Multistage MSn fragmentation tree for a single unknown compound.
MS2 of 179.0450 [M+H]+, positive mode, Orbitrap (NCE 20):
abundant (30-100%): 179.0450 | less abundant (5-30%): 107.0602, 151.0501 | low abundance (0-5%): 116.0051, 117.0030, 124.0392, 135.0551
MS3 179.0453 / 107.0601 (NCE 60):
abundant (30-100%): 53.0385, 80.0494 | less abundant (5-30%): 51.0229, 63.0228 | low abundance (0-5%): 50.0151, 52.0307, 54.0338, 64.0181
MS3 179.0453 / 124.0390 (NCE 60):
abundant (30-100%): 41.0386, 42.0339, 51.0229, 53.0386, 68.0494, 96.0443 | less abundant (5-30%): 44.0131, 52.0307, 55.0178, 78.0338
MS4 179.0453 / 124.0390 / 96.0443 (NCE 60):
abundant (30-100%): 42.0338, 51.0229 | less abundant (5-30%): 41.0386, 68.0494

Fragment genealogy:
C8H7N2O3+, minus C2O3 gives C6H7N2+
C8H7N2O3+, minus C2HNO gives C6H6NO2+, minus CO gives C5H6NO+
formula: C8H6N2O3
smiles: O=C(O)c1ccc2[nH][nH]c(=O)c2c1
